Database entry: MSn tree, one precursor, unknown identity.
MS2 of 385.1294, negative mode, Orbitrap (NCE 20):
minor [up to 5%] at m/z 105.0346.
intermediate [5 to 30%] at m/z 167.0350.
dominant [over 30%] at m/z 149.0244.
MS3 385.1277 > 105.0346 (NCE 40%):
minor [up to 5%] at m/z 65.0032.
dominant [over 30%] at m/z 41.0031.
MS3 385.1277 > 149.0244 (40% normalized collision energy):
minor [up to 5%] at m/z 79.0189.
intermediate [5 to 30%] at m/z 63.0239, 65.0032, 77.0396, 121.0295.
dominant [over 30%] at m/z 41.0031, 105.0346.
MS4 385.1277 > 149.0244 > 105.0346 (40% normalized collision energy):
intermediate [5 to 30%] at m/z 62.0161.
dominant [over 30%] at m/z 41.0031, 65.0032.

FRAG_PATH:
C21H21O7- -(C14H16O6)-> C7H5O-
C21H21O7- -(C13H16O4)-> C8H5O3- -(CO2)-> C7H5O-
{"adduct": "[M-H]-", "formula": "C21H22O7", "np_class": "Polyketides > Chromanes", "smiles": "C1(C=CC)=CC2=CC(=O)C(C)(O)C(OC(=O)c3c(C)cc(O)cc3O)C2CO1"}
